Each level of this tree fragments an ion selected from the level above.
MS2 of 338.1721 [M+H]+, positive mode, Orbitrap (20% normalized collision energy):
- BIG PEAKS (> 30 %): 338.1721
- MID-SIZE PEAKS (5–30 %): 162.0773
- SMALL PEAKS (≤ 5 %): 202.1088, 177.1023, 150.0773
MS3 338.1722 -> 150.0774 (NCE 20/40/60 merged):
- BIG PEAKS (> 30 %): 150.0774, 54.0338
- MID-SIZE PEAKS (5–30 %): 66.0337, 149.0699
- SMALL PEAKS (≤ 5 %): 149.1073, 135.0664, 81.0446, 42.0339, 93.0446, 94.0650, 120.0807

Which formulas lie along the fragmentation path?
C17H20N7O+ -(C11H12N2O)-> C6H8N5+
{"formula": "C17H19N7O", "smiles": "Cc1nnc2ccc(N3CC(Cn4nc5c(cc4=O)CCC5)C3)nn12"}
